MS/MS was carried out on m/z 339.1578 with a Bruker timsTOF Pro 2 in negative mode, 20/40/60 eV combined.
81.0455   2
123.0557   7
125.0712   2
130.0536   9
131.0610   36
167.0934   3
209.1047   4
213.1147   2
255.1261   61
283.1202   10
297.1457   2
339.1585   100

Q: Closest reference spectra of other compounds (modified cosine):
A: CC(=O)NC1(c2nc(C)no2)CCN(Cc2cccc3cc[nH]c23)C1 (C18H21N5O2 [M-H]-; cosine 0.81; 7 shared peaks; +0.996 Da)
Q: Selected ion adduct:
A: [M-H]-
Q: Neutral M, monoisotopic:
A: 340.1648
Q: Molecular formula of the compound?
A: C17H20N6O2
Q: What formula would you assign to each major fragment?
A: 255.1261 C14H15N4O-, 131.0610 C8H7N2-, 130.0536 C8H6N2-
Q: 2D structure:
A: CC(=O)NC1(c2nc(C)no2)CCN(Cc2ccc3cn[nH]c3c2)C1
Q: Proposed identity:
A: N-{1-[(1H-indazol-6-yl)methyl]-3-(3-methyl-1,2,4-oxadiazol-5-yl)pyrrolidin-3-yl}acetamide
